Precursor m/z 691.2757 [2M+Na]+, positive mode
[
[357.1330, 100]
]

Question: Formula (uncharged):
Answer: C19H18N4O2
Question: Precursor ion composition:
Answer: C38H36N8NaO4+
Question: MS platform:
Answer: Bruker timsTOF Pro 2
Question: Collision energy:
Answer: 20 eV
Question: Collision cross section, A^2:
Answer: 249.1
